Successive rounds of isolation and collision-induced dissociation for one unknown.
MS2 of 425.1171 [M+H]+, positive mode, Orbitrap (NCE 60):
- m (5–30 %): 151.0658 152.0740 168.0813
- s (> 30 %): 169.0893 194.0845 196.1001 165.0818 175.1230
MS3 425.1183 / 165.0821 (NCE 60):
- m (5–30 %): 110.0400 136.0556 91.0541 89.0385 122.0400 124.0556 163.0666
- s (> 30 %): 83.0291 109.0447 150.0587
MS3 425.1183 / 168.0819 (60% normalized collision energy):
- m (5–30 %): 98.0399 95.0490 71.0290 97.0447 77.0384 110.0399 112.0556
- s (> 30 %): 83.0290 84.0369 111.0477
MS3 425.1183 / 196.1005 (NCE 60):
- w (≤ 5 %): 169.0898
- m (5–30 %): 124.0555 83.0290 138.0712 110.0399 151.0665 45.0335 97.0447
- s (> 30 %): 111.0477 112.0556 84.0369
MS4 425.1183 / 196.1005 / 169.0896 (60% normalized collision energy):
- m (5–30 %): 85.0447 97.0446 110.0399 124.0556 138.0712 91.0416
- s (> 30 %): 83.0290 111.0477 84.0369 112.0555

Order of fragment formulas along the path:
C19H22FN2O6S+, minus C10H12O6S gives C9H10FN2+
C19H22FN2O6S+, minus C10H11NO5S gives C9H11FNO+
MolecularFormula: C19H21FN2O6S
Which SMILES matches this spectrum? CCOc1ccc(S(=O)(=O)Nc2cc(F)cc(N3CCOCC3)c2)cc1C(=O)O
